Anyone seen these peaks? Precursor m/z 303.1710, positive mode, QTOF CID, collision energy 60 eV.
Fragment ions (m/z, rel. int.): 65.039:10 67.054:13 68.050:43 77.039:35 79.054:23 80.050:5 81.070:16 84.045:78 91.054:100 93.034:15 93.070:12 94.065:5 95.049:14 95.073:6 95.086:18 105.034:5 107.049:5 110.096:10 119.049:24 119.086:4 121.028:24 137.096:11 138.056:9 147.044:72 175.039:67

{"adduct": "[M+H]+", "neutral_mass": "302.1630", "candidate_formulas": "C17H22N2O3 (+2.3 ppm), C15H27O4P (-3.2 ppm), C13H26F3O2P (+4.9 ppm), C11H23N6O2P (+5.7 ppm), C10H19FN8O2 (+7.4 ppm); 21 CHNOPSFCl formulas within 10 ppm", "formula": "C17H22N2O3", "fragments": "175.039 C10H7O3+; 147.044 C9H7O2+; 121.028 C7H5O2+; 119.049 C8H7O+; 91.054 C7H7+; 84.045 C4H6NO+; 77.039 C6H5+; 68.050 C4H6N+", "rdbe": "8", "groups": "amide; benzene ring; piperidine; pyrrolidine", "smiles": "CC1(C)C2CN(C(=O)CCOc3cccc(C(N)=O)c3)CC21", "name": "3-(3-{6,6-dimethyl-3-azabicyclo[3.1.0]hexan-3-yl}-3-oxopropoxy)benzamide"}
